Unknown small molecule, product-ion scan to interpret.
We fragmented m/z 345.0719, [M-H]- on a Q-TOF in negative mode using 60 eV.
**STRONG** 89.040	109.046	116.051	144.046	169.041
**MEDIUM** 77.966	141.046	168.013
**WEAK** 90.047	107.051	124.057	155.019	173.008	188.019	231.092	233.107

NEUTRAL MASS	346.0787
PRECURSOR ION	C17H14FN2O3S-
FRAGMENTS	116.051 C8H6N-, 109.046 C7H6F-, 89.040 C7H5-
FORMULA	C17H15FN2O3S
RDBE	11
GROUPS	sulfonamide; benzene ring; pyridine; aryl fluoride
SMILES	Cc1ccc(S(=O)(=O)NCc2cc(=O)[nH]c3ccccc23)c(F)c1
